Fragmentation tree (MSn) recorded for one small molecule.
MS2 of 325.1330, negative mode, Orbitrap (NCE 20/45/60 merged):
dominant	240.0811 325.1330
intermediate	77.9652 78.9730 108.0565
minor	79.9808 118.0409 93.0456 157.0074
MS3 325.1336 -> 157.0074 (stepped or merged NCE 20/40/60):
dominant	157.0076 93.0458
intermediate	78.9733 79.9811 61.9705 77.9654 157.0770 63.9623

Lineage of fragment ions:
C14H21N4O3S- -(C9H16N2O)-> C5H5N2O2S-
ADDUCT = [M-H]-
FORMULA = C14H22N4O3S
SMILES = CC(C)NC(=O)NS(=O)(=O)c1cnccc1N1CCCCC1
